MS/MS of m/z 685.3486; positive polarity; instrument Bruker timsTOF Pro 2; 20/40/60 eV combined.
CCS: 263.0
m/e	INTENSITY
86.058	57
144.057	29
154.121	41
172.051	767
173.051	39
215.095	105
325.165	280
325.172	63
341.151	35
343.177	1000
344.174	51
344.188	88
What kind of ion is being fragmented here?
[2M+H]+
So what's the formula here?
C18H22N4O3
Can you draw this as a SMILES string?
c1cc(-c2ncn[nH]2)ccc1C(=O)N1CCOCC1C1CCCC1O
